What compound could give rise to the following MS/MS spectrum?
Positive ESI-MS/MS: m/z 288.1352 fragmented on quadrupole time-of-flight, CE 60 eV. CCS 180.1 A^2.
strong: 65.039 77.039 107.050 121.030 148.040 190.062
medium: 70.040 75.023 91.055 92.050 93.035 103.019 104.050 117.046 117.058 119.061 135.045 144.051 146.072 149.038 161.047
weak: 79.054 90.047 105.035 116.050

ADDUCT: [M+H]+
PRECURSOR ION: C15H18N3O3+
FRAGMENTS: 190.062 C9H8N3O2+, 146.072 C8H8N3+, 135.045 C8H7O2+, 121.030 C7H5O2+, 107.050 C7H7O+, 77.039 C6H5+, 70.040 C2H4N3+, 65.039 C5H5+
FORMULA: C15H17N3O3
RDBE: 9
GROUPS: ester, benzene ring
SMILES: CC1(COC(=O)c2ccc(-n3cnnc3)cc2)CCCO1
